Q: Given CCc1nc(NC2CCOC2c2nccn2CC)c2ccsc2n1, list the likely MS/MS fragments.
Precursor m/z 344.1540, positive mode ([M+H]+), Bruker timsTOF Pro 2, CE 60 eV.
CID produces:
69.0448:30 95.0240:41 97.0760:61 109.0760:25 119.0607:32 123.0556:100 163.0329:44 165.1028:41
Collision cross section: 180.8
